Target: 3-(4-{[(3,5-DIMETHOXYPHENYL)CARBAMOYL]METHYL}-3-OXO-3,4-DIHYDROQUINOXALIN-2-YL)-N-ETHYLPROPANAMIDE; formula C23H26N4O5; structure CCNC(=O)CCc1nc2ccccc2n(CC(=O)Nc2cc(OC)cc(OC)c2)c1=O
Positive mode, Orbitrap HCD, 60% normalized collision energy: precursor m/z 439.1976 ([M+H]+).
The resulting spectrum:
m/z 58.065 0.325 C3H8N+; 112.076 0.417 C6H10NO+; 157.076 0.754 C10H9N2+; 166.086 0.102 C9H12NO2+; 173.071 0.748 C10H9N2O+; 185.071 0.200 C11H9N2O+; 187.086 0.132 C11H11N2O+; 213.066 1.000 C12H9N2O2+
